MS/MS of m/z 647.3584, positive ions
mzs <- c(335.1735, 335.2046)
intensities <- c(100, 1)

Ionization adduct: [2M+Na]+. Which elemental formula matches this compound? C19H24N2O2. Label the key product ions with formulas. 335.1735 C19H24N2NaO2+. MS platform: Bruker timsTOF Pro 2. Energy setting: 60 eV. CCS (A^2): 269.5.
